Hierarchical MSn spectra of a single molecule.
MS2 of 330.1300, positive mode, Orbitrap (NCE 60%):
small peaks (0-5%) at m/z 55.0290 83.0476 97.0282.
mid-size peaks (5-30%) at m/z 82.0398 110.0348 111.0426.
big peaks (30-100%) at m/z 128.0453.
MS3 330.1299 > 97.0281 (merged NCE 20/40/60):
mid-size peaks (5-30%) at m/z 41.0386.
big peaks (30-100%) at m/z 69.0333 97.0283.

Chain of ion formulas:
C13H20N3O7+ -(C8H15N3O5)-> C5H5O2+
adduct: [M+H]+
formula: C13H19N3O7
class: Nucleosides, nucleotides, and analogues > Pyrimidine nucleosides
smiles: CC(C)C(=O)OCC1OC(n2ccc(NO)nc2=O)C(O)C1O
